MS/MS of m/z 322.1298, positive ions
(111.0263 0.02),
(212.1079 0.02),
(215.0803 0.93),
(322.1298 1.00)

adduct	[M+H]+
formula	C17H15N5O2
groups	benzene ring
smiles	Cc1ccccc1OCc1nc(-c2ccc3nnn(C)c3c2)no1
instrument	Orbitrap ID-X
collision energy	NCE 20
